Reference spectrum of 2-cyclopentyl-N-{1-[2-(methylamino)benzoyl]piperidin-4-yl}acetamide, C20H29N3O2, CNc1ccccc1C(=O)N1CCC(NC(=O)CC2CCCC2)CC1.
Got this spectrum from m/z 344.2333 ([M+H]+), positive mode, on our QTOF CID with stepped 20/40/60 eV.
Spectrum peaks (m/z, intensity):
134.061 = 100
344.234 = 16
116.050 = 14
106.066 = 12
91.055 = 8
77.040 = 6
79.055 = 4
211.182 = 4
Ion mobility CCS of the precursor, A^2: 183.2
